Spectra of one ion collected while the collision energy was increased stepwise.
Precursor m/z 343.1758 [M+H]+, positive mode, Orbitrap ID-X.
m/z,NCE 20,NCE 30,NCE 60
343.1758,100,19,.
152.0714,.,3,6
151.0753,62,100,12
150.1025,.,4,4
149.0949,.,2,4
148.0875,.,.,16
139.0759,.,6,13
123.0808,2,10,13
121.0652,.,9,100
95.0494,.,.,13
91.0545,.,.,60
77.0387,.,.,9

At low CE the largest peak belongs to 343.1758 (C18H23N4O3+); by high CE, 121.0652 (C8H9O+) is largest.
1. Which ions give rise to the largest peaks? 151.0753 C9H11O2+, 148.0875 C8H10N3+, 139.0759 C8H11O2+, 123.0808 C8H11O+, 121.0652 C8H9O+, 95.0494 C6H7O+, 91.0545 C7H7+
2. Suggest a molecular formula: C18H22N4O3
3. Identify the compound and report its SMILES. COc1ccc(OC)c(CNC(=O)c2ccnc(N3CCCC3)n2)c1
4. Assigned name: N-[(2,5-dimethoxyphenyl)methyl]-2-(pyrrolidin-1-yl)pyrimidine-4-carboxamide
